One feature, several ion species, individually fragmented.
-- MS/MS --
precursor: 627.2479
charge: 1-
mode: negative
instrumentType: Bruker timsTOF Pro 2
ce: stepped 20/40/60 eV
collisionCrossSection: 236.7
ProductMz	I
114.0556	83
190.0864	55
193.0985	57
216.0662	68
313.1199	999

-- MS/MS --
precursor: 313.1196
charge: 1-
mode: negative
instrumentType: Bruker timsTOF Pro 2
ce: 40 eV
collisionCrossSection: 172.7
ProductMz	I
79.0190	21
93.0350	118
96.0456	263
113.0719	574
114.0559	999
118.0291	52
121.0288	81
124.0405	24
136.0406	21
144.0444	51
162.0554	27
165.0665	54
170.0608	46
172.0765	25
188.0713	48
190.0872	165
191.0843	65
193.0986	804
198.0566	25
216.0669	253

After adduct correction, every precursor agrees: 314.1276 from 627.2479 as [2M-H]-, 314.1269 from 313.1196 as [M-H]-.
1. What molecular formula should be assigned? C17H18N2O4
2. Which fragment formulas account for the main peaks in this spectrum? from the [2M-H]- precursor, 313.1199 C17H17N2O4-, 216.0662 C12H10NO3-, 193.0985 C10H13N2O2-, 190.0864 C11H12NO2-
3. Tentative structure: O=C(NCc1ccoc1)C1CCCN1C(=O)c1ccccc1O
